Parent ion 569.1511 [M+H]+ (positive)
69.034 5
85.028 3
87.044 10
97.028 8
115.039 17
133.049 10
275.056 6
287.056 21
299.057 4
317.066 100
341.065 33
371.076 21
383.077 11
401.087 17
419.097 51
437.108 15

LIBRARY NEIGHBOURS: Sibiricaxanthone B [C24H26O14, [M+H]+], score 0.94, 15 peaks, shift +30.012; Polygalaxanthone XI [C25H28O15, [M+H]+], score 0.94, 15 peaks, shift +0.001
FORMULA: C25H28O15
CLASS: Benzopyrans / 1-benzopyrans
NP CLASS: Shikimates and Phenylpropanoids > Xanthones > Plant xanthones
NAME: Polygalaxanthone III
SMILES: COc1cc2c(=O)c3c(O)c(C4OC(COC5OCC(O)(CO)C5O)C(O)C(O)C4O)c(O)cc3oc2cc1O
INSTRUMENT: Orbitrap ID-X
COLLISION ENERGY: NCE 20%
